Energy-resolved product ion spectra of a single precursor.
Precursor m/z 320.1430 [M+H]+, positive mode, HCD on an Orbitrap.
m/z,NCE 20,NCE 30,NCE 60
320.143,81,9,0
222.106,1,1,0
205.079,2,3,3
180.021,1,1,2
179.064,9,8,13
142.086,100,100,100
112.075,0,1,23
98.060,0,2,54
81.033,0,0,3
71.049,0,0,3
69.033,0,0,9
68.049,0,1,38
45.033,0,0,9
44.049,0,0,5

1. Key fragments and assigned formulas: 179.064 C9H11N2S+; 142.086 C7H12NO2+; 112.075 C6H10NO+; 98.060 C5H8NO+; 68.049 C4H6N+
2. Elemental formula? C16H21N3O2S
3. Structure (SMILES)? Cc1nn(CCNC(=O)C2CCOC2)c(C)c1-c1cccs1
